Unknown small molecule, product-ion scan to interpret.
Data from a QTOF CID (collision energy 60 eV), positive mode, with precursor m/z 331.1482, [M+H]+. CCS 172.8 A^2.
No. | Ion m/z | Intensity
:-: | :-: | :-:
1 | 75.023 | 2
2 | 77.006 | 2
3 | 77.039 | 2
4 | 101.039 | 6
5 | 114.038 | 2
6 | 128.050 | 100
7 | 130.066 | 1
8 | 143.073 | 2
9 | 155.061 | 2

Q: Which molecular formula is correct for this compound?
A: C18H22N2O2S
Q: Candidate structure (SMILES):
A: CCC1(CC)CN(C(=O)c2ccc3ccccc3n2)CCS1=O
